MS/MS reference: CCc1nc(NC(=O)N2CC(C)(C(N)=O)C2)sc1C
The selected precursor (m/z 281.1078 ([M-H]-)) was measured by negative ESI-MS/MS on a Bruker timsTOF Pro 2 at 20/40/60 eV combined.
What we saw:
84.0451 222 C4H6NO-
113.0715 999 C5H9N2O-
139.0513 21 C6H7N2O2-
140.0404 29 C6H8N2S-
196.0546 54 C8H10N3OS-
281.1074 347 C12H17N4O2S-
